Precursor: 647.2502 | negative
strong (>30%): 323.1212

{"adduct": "[2M-H]-", "formula": "C16H18F2N2O3", "precursor_ion": "C32H35F4N4O6-", "instrument": "Bruker timsTOF Pro 2", "collision_energy": "40 eV", "ccs": "246.9"}
